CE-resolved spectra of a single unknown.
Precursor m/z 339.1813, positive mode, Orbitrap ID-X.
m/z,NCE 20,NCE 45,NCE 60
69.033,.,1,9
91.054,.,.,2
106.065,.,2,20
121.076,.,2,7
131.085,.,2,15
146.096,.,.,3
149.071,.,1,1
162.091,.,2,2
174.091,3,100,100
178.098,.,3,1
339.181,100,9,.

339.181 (C19H23N4O2+) is most intense at low collision energy but is overtaken by 174.091 (C11H12NO+) at high collision energy.
ADDUCT: [M+H]+
FORMULA: C19H22N4O2
SMILES: O=C(NCc1ccc(N2CCCC2=O)cc1)C1CCn2cncc2C1
NAME: N-{[4-(2-oxopyrrolidin-1-yl)phenyl]methyl}-5H,6H,7H,8H-imidazo[1,5-a]pyridine-7-carboxamide
